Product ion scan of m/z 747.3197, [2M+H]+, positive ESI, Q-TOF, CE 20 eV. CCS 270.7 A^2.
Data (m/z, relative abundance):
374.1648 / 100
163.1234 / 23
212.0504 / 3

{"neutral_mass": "373.1572", "formula": "C18H23N5O2S", "fragments": "374.1648 C18H24N5O2S+, 163.1234 C10H15N2+", "rdbe": "10", "smiles": "CN1CCN(C(=O)Nc2nnc(C3CCOCC3)s2)Cc2ccccc21", "name": "1-methyl-N-[5-(oxan-4-yl)-1,3,4-thiadiazol-2-yl]-2,3,4,5-tetrahydro-1H-1,4-benzodiazepine-4-carboxamide"}
